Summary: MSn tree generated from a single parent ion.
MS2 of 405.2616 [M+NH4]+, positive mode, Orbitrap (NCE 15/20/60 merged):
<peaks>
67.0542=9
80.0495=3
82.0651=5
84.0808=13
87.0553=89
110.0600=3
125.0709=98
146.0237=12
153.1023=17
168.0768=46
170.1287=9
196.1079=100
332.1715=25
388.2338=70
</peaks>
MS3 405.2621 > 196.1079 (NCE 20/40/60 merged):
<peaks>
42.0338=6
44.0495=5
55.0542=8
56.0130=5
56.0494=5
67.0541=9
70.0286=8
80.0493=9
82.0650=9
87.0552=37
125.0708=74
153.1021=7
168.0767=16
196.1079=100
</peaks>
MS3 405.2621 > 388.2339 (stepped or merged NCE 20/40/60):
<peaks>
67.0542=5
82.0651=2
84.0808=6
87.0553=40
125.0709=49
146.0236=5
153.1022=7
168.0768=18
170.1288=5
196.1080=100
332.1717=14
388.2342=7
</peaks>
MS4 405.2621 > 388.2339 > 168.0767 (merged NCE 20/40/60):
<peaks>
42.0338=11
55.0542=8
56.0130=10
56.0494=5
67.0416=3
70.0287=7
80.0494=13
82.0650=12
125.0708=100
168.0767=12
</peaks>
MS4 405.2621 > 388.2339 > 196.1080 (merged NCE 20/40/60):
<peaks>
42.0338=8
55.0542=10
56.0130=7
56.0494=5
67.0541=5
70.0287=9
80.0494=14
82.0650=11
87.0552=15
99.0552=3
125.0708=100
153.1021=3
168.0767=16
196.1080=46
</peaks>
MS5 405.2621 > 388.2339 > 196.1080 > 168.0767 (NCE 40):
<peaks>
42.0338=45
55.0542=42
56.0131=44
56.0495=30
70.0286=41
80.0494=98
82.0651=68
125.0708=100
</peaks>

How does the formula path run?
C20H33N6O3+ -(C11H19N3O)-> C9H14N3O2+
C20H33N6O3+ -(H3N)-> C20H30N5O3+ -(C13H20N2O)-> C7H10N3O2+
C20H33N6O3+ -(H3N)-> C20H30N5O3+ -(C11H16N2O)-> C9H14N3O2+ -(C2H4)-> C7H10N3O2+
{"formula": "C20H29N5O3", "smiles": "CC(C)(C)NC(=O)c1cccc(NC(=O)N2CCC(N3CCNC3=O)CC2)c1"}
